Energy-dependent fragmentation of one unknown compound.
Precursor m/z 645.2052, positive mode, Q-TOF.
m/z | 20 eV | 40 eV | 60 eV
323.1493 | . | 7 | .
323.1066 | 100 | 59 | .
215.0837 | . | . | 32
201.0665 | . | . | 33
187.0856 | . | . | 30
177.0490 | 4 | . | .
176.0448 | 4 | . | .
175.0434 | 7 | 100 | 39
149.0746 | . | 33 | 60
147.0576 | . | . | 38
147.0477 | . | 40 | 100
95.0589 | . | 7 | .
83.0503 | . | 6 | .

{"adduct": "[2M+H]+", "fragments": "201.0665 C11H9N2O2+, 175.0434 C7H11O3S+, 147.0477 C6H11O2S+", "formula": "C15H18N2O4S", "name": "4-{2-[1-(methanesulfonylmethyl)cyclopropyl]acetyl}-1,2,3,4-tetrahydroquinoxalin-2-one", "smiles": "CS(=O)(=O)CC1(CC(=O)N2CC(=O)Nc3ccccc32)CC1"}
